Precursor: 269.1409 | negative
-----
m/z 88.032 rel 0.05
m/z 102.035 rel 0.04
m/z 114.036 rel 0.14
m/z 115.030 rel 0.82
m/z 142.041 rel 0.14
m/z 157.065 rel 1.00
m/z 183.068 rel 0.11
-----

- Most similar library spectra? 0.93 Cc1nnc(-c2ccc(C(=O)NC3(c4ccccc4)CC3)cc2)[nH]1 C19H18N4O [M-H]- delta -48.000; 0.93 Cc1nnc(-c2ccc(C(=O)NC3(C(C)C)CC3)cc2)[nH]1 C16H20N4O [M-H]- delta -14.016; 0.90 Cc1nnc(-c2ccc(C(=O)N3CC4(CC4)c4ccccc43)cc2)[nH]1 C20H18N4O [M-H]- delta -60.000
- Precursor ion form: [M-H]-
- Provide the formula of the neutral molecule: C15H18N4O
- Exercise: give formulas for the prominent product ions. 183.068 C10H7N4-; 157.065 C11H9O-; 142.041 C8H4N3-; 114.036 C8H4N-; 102.035 C7H4N-; 88.032 C7H4-
- To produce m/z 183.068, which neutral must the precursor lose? C5H10O
- Tentative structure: Cc1nnc(-c2ccc(C(=O)NC3CC3(C)C)cc2)[nH]1
- What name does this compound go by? N-[(1S)-2,2-dimethylcyclopropyl]-4-(5-methyl-4H-1,2,4-triazol-3-yl)benzamide
- Instrument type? Bruker timsTOF Pro 2
- Which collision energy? 60 eV
- Collision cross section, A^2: 175.8
